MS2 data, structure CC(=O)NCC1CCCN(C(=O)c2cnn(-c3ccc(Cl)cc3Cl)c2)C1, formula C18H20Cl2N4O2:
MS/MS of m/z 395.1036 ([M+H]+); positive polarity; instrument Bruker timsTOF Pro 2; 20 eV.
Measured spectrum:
```
- 98.0968   8
- 139.1237   40
- 141.1027   4
- 183.1135   15
- 238.9781   47
- 336.0669   14
- 353.0934   14
- 395.1035   100
```
